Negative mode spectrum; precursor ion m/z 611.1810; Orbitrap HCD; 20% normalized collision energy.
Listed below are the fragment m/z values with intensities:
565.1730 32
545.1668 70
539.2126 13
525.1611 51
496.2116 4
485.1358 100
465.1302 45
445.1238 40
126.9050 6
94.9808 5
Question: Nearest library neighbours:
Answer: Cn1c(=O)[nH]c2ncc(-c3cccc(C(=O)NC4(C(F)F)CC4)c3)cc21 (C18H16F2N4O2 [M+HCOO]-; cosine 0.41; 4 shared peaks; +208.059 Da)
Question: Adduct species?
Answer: [M+HCOO]-
Question: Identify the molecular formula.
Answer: C27H25F3N8OS
Question: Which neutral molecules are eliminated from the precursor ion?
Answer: CH2O2 (formic acid from the adduct) to 565.1730
Question: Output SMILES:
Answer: N1(Cc2cc3cc(C#N)n(Cc4cn[nH]c4)c3cc2O)CCC(Nc2ncnc3sc(CC(F)(F)F)cc23)CC1
